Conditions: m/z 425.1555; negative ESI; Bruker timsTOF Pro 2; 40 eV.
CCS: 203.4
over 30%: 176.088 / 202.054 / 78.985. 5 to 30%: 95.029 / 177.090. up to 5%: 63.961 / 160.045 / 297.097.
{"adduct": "[M+HCOO]-", "neutral_mass": "380.1570", "formula": "C19H25FN2O3S", "groups": "sulfone; urea; benzene ring; aryl fluoride", "smiles": "CS(=O)(=O)C1CCC(NC(=O)N2CC=C(c3ccc(F)cc3)CC2)CC1"}
